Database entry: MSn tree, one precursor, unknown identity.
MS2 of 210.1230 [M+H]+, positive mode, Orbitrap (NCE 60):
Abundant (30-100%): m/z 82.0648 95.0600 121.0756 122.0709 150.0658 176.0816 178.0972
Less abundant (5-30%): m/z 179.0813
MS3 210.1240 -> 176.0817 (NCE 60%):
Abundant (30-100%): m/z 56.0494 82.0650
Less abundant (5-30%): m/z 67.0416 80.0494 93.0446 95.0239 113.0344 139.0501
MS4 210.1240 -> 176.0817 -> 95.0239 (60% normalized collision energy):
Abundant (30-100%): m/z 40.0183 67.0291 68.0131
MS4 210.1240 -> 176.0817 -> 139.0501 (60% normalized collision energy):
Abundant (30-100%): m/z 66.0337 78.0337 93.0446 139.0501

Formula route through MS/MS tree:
C10H16N3O2+ -(CH6O)-> C9H10N3O+ -(C5H7N)-> C4H3N2O+
1. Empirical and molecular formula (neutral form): C10H15N3O2
2. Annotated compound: methyl 2-(piperidin-4-yl)-1H-imidazole-4-carboxylate
3. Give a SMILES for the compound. COC(=O)c1cnc(C2CCNCC2)[nH]1
